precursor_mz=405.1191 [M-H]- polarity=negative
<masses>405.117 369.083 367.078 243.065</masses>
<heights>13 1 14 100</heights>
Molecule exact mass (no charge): 406.1264. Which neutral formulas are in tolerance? C20H22O9 (0.0 ppm), C16H33Cl2O3PS (-0.3 ppm), C10H22F3N8O2PS (-3.0 ppm), C12H20FN8O5P (-3.6 ppm); 92 CHNOPSFCl formulas within 5 ppm. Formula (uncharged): C20H22O9. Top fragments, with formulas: 243.065 C14H11O4-. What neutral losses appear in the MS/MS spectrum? C6H10O5 (an anhydrohexose) to 243.065. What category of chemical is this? Stilbenes / Stilbene glycosides. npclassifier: Shikimates and Phenylpropanoids > Stilbenoids. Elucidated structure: OCC1OC(Oc2cc(O)cc(C=Cc3ccc(O)c(O)c3)c2)C(O)C(O)C1O. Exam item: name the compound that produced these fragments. Astringin. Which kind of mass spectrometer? Orbitrap ID-X. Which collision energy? 20% (normalized).
